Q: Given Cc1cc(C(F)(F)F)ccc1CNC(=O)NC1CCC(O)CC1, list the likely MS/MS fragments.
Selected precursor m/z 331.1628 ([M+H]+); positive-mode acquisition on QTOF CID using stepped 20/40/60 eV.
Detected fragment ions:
{(81.071 : 9) [C6H9+] (98.097 : 6) [C6H12N+] (133.045 : 17) (153.052 : 6) (173.058 : 100) [C9H8F3+] (233.090 : 20) [C10H12F3N2O+] (313.153 : 5) [C16H20F3N2O+] (331.163 : 97) [C16H22F3N2O2+]}
Ion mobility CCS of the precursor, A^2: 177.3
